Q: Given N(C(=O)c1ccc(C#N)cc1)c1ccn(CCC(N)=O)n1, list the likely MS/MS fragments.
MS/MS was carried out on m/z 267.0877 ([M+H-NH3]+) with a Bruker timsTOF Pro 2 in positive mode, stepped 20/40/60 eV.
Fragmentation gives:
strong (>30%): 213.078 [C11H9N4O+] 195.067 [C11H7N4+] 102.034 [C7H4N+] 130.029 [C8H4NO+]
medium (5-30%): 267.089 [C14H11N4O2+] 225.078 [C12H9N4O+]
weak (<5%): 116.049
